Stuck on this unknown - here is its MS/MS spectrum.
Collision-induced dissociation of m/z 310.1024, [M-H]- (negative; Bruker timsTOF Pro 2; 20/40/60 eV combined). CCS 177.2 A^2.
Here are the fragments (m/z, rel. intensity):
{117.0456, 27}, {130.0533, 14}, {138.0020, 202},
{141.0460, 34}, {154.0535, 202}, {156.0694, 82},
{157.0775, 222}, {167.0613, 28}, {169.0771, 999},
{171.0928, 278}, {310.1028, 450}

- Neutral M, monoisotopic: 311.1092
- Give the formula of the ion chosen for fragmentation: C17H16N3OS-
- Assigned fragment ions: 171.0928 C11H11N2-; 169.0771 C11H9N2-; 157.0775 C10H9N2-; 156.0694 C10H8N2-; 154.0535 C10H6N2-; 141.0460 C9H5N2-; 138.0020 C6H4NOS-
- formula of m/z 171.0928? C11H11N2-
- From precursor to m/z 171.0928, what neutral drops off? C6H5NOS
- Molecular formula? C17H17N3OS
- Index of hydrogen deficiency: 11
- Structural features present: amide; benzene ring; thiophene; imidazole
- Any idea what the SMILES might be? O=C(Cn1c(C2CC2)nc2ccccc21)NCc1ccsc1
